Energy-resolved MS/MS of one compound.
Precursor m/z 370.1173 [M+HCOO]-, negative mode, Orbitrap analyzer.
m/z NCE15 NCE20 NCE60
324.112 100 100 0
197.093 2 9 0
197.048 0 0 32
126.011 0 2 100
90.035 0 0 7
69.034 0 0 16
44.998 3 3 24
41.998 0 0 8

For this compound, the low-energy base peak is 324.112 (C15H19ClN3O3-) and the high-energy base peak is 126.011 (C6H5ClN-).
- MS2 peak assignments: 324.112 C15H19ClN3O3-, 197.048 C9H10ClN2O-, 126.011 C6H5ClN-, 69.034 C4H5O-
- MolecularFormula: C15H20ClN3O3
- Which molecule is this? 1-{1-[(2-chlorophenyl)carbamoyl]ethyl}-4-hydroxypiperidine-4-carboxamide
- Structure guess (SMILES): c1cccc(NC(=O)C(C)N2CCC(O)(C(N)=O)CC2)c1Cl
